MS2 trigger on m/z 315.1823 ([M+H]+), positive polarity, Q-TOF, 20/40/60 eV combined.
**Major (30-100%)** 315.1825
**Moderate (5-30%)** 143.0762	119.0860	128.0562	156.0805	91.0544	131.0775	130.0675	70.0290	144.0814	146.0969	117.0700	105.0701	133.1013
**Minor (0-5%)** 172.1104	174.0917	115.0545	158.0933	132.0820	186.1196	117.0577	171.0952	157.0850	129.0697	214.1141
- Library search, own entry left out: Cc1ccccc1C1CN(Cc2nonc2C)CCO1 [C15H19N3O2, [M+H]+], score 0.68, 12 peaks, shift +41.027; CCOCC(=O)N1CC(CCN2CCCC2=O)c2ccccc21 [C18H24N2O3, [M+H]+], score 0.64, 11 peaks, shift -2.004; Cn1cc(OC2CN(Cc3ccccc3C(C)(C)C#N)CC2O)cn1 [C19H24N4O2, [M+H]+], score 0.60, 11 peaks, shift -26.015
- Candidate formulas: C17H22N4O2 (+2.4 ppm), C14H26ClF3N2 (+4.3 ppm), C11H27ClN4O4 (+9.4 ppm), C14H23F5N2 (-9.9 ppm); 28 CHNOPSFCl formulas within 10 ppm
- Neutral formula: C17H22N4O2
- Predicted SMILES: C(C)c1ccc(C2CN(C(=O)c3cnnn3CC)CCO2)cc1
